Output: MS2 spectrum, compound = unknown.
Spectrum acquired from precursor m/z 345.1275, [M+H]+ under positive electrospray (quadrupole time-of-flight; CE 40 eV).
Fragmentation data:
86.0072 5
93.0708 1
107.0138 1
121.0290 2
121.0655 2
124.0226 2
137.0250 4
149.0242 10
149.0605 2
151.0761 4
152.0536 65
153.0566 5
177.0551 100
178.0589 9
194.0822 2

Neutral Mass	344.1195
Precursor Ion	C18H21N2O3S+
Fragments	177.0551 C10H9O3+, 152.0536 C8H10NS+, 151.0761 C9H11O2+, 149.0242 C8H5O3+, 86.0072 C3H4NS+
Formula	C18H20N2O3S
Rdbe	10
Groups	amide; benzene ring; thiazole
Name	N-[1-(1,3-thiazol-2-yl)cyclopentyl]-3,4-dihydro-2H-1,5-benzodioxepine-7-carboxamide
Smiles	O=C(NC1(c2nccs2)CCCC1)c1ccc2c(c1)OCCCO2
